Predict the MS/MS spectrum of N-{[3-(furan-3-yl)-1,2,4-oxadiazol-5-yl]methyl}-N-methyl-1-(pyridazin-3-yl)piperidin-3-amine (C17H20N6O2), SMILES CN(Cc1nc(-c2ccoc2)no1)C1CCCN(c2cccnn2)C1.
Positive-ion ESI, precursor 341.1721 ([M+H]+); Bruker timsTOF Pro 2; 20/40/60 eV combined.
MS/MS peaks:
108.056 15
120.056 8
134.072 14
160.087 3
162.103 100
205.146 26
341.173 19
